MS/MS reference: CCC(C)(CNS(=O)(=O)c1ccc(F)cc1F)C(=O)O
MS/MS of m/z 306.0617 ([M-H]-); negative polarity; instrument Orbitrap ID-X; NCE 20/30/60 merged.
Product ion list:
low (<5%)	104.0136	76.0187 [C5H2N-]	128.0311	113.0202 [C6H3F2-]
mid (5-30%)	171.9869 [C6H3FNO2S-]	306.0612 [C12H14F2NO4S-]	124.0198
high (>30%)	191.9933 [C6H4F2NO2S-]	77.9649 [NO2S-]
